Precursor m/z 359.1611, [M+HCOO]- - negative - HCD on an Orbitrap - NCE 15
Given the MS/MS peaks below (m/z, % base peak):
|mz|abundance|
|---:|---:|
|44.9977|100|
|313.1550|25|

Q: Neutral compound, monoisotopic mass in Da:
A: 314.1630
Q: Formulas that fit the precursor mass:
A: C16H24F2N2S (+0.2 ppm), C18H22N2O3 (-0.5 ppm), C10H26N4O5S (+1.6 ppm); 17 CHNOPSFCl formulas within 5 ppm
Q: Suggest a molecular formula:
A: C18H22N2O3
Q: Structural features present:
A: amide; methoxy; benzene ring; pyridine
Q: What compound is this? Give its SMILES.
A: COCCOc1cc(C(=O)NCCCc2ccccc2)ccn1
